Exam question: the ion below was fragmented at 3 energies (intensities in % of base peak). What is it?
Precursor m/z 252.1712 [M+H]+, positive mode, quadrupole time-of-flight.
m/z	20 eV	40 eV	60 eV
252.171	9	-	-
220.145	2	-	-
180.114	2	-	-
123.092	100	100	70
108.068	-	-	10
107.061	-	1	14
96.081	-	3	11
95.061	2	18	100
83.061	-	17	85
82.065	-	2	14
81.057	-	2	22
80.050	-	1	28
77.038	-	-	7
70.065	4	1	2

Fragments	123.092 C7H11N2+, 107.061 C6H7N2+, 96.081 C6H10N+, 83.061 C4H7N2+, 82.065 C5H8N+, 81.057 C5H7N+, 80.050 C5H6N+
Formula	C13H21N3O2
Smiles	Cn1cc(C(C)(C)C(=O)N2CCC2COC)cn1
